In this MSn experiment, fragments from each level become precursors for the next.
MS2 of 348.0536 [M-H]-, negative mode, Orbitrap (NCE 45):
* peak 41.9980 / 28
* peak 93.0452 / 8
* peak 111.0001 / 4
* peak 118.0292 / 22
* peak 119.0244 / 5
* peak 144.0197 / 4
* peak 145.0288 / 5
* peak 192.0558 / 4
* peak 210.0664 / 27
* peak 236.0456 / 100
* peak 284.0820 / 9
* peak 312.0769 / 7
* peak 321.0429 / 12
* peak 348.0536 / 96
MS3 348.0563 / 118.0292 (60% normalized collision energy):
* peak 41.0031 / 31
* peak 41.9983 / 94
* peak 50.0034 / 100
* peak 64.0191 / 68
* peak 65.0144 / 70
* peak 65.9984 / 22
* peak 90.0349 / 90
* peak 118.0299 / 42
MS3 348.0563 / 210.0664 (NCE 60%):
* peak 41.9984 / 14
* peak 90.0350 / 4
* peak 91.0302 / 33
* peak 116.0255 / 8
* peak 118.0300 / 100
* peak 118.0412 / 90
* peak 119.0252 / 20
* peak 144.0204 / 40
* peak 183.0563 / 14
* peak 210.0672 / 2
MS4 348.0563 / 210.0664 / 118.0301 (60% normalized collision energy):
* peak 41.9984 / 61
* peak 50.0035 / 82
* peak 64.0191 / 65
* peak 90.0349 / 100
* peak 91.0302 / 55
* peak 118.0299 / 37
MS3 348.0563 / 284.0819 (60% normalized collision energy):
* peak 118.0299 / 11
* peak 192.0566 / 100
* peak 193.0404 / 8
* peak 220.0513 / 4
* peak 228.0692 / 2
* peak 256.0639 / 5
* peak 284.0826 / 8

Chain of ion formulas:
C19H11ClN3O2-, minus C12H7ClN2O gives C7H4NO-
C19H11ClN3O2-, minus C7H3ClO gives C12H8N3O-, minus C5H4N2 gives C7H4NO-
C19H11ClN3O2-, minus CHClO gives C18H10N3O-
So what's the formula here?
C19H12ClN3O2
Give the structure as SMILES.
O=C(Nc1cncc(-c2nc3ccccc3o2)c1)c1cccc(Cl)c1
